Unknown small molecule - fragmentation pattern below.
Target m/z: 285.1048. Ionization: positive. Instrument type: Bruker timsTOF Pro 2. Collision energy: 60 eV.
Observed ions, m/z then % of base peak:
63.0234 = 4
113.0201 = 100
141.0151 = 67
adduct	[M+H]+
formula	C13H14F2N2O3
groups	carboxylic acid, amide, tertiary amine, benzene ring, piperazine, aryl fluoride
smiles	O=C(O)CN1CCN(C(=O)c2ccc(F)cc2F)CC1
name	2-[4-(2,4-difluorobenzoyl)piperazin-1-yl]acetic acid
